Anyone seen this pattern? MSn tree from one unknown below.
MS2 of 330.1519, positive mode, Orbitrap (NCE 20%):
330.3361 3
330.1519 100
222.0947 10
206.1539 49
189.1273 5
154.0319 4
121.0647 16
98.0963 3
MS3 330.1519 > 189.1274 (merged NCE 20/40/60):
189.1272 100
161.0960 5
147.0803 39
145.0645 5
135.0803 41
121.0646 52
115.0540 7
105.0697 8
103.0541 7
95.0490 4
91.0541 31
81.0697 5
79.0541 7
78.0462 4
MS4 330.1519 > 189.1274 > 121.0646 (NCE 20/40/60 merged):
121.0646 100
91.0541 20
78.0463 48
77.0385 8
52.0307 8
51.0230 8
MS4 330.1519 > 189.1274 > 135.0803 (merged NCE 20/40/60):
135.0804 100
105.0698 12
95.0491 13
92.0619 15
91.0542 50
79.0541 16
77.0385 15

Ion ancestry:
C19H24NO2S+ -(C6H7NOS)-> C13H17O+ -(C5H8)-> C8H9O+
C19H24NO2S+ -(C6H7NOS)-> C13H17O+ -(C4H6)-> C9H11O+
1. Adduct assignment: [M+H]+
2. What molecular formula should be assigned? C19H23NO2S
3. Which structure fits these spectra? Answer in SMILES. C(=O)(Cc1ccsc1)N1CCCCC(c2ccc(OC)cc2)C1
